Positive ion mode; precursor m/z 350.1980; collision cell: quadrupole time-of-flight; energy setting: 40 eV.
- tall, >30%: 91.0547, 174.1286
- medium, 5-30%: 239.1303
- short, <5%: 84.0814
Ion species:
[M+H]+
Elemental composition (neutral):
C20H23N5O
Candidate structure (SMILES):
Cc1nc2ccc(NC(=O)C3CCCCN3Cc3ccccc3)cn2n1
Compound:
1-benzyl-N-{2-methyl-[1,2,4]triazolo[1,5-a]pyridin-6-yl}piperidine-2-carboxamide
